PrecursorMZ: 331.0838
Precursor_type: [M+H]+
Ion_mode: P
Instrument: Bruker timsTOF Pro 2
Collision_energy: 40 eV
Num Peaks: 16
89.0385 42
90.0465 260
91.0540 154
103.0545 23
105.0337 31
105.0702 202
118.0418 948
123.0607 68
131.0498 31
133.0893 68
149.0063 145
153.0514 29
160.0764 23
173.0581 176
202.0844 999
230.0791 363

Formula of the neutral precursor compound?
C13H13F3N4OS
Best-matching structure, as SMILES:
CN(CC(F)(F)F)C(=O)c1ccc(CSc2nnc[nH]2)cc1
